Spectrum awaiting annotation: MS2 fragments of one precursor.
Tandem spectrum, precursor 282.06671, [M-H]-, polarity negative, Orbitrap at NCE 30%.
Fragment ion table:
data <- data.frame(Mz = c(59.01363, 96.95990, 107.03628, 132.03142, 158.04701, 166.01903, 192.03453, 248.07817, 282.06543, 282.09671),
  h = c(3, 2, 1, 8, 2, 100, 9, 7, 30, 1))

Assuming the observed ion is [M-H]-, M is 282.06671 + 1.0073 = 283.0740 Da.
5 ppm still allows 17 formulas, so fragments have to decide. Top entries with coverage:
C10H19ClNO4P -0.1 ppm, 85%
C10H13N5O3S +0.3 ppm, 99%
C11H19Cl2NO3 -0.8 ppm, 85%
C8H15FN3O5P +2.3 ppm, 86%
C7H11F2N5O5 +4.1 ppm, 87%
m/z 248.07817 fits C10H10N5O3- from C10H13N5O3S but has no sub-formula in C7H11F2N5O5.
Highest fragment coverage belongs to C10H13N5O3S, which deviates by +0.3 ppm and has RDBE 7.
Assigned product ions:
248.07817 C10H10N5O3-, loss of hydrogen sulfide (H2S)
192.03453 C7H6N5S-, loss of C3H6O3
166.01903 C5H4N5S-, loss of C5H8O3
132.03142 C5H2N5-, loss of C5H10O3S
59.01363 C2H3O2-, loss of C8H9N5OS
Fragment-to-structure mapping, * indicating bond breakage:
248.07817 *c1nc(N)nc2c1ncn2C1CC(O)C(CO)O1
192.03453 *CC(*)n1cnc2c(S)nc(N)nc21
166.01903 *n1cnc2c(S)nc(N)nc21
132.03142 *c1nc(N)nc2c1ncn2*
Everything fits c1(S)nc(N)nc2c1ncn2C1CC(O)C(CO)O1, a C10H13N5O3S molecule.
